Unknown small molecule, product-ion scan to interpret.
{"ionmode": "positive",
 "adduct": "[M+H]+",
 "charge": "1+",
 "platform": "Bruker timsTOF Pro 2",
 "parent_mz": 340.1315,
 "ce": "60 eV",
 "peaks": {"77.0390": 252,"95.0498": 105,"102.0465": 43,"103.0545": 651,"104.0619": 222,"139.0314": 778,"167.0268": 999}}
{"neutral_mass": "339.1237", "formula": "C17H22ClNO4", "rdbe": "7", "groups": "carboxylic acid; amide; benzene ring; aryl chloride", "name": "3-[(2-chloro-4,5-dimethylphenyl)formamido]-2-(oxan-4-yl)propanoic acid", "smiles": "Cc1cc(Cl)c(C(=O)NCC(C(=O)O)C2CCOCC2)cc1C"}
